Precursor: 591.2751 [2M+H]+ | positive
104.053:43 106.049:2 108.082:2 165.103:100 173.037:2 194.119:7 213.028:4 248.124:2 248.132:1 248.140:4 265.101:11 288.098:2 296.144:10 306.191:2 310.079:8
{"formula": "C14H21N3O2S", "fragments": "248.140 C13H18N3O2+; 165.103 C9H13N2O+; 104.053 C4H10NS+", "smiles": "CNC(=O)c1ccc(C)c(NC(=O)C(N)CCSC)c1", "instrument": "Bruker timsTOF Pro 2", "collision_energy": "40 eV", "ccs": "235.6"}
